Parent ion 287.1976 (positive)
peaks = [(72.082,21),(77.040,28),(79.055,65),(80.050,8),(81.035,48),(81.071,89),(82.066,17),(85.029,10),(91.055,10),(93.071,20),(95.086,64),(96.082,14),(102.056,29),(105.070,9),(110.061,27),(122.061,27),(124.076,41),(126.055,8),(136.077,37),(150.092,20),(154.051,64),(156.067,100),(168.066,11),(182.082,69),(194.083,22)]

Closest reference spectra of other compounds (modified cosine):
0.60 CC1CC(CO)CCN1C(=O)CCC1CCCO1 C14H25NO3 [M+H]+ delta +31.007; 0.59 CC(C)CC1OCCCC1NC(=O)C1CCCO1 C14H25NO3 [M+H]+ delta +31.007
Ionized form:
[M+H]+
Candidate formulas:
C17H25F3 (-1.8 ppm), C14H26N2O4 (+3.7 ppm), C14H27ClN4 (-7.3 ppm); 8 CHNOPSFCl formulas within 10 ppm
Formula:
C14H26N2O4
Q: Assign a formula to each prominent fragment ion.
182.082 C9H12NO3+, 156.067 C7H10NO3+, 81.071 C6H9+
Predicted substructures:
carboxylic acid; amide; tertiary amine
Please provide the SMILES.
CC1CCC(CCC(=O)N(CCN(C)C)CC(=O)O)O1
Instrument:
Bruker timsTOF Pro 2
CE:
60 eV
